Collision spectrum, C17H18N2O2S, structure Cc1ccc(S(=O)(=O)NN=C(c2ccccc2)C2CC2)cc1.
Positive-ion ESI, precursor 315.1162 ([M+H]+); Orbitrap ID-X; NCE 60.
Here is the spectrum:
m/z,intensité,attribution
159.0916,100,C10H11N2+
131.0602,29,C8H7N2+
91.0539,24,C7H7+
145.0759,22,C9H9N2+
119.0602,21,C7H7N2+
144.0807,20,C10H10N+
130.0650,19,C9H8N+
117.0697,12,
